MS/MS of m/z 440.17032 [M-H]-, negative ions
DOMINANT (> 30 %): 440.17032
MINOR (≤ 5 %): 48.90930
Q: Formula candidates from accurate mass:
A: C23H22F3N5O (-0.1 ppm), C17H30ClF2N5O2S (-0.2 ppm), C28H27NO2S (+3.1 ppm), C19H24N9O2P (-3.3 ppm); 79 CHNOPSFCl formulas within 5 ppm
Q: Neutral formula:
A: C23H22F3N5O
Q: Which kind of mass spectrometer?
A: Orbitrap ID-X
Q: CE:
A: 20% (normalized)
